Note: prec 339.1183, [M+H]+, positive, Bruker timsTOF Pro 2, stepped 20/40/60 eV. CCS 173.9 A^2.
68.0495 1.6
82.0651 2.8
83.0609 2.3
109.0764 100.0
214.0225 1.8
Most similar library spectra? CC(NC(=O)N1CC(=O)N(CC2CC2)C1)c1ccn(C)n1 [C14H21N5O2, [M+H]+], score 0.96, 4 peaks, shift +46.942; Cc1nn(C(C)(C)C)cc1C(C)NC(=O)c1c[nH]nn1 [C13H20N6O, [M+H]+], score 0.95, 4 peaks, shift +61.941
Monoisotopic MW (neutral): 338.1103
Which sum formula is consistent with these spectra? C14H13F3N6O
What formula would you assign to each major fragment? 109.0764 C6H9N2+
Please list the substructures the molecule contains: amide, pyrazole, pyrimidine, trifluoromethyl
Which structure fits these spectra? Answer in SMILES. CC(NC(=O)c1cc2nccc(C(F)(F)F)n2n1)c1ccn(C)n1
